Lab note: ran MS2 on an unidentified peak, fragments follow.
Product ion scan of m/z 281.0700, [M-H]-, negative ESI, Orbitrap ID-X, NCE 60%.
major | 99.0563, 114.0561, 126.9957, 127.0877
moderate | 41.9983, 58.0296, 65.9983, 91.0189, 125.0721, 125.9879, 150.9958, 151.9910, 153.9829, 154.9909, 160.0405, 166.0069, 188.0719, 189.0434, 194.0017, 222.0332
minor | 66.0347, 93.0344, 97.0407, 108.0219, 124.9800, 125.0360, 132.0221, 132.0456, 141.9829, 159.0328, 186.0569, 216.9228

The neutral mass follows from [M-H]- as 281.0700 + 1.0073 = 282.0773 Da.
5 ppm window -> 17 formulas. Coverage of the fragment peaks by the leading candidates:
C13H15ClN2O3 +0.6 ppm, 100%
C12H15N2O4P +1.2 ppm, 98%
C9H16FN2O5P -2.9 ppm, 81%
C7H16ClN6O2P +4.2 ppm, 92%
Record: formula C13H15ClN2O3; mass accuracy +0.6 ppm; RDBE 7; chosen by fragment support.
My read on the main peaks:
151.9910 C7H3ClNO-, loss of C6H11NO2
127.0877 C6H11N2O-, loss of C7H3ClO2
126.9957 C6H4ClO-, loss of C7H10N2O2
125.9879 C6H3ClO-, loss of C7H11N2O2
99.0563 C4H7N2O-, loss of C9H7ClO2
Fragment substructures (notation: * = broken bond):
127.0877 *N1CCCC1C(=O)NC
126.9957 *c1ccc(O)c(Cl)c1
125.9879 *c1ccc(O)c(Cl)c1
Answer: C13H15ClN2O3, CNC(=O)C1CCCN1C(=O)c1ccc(O)c(Cl)c1
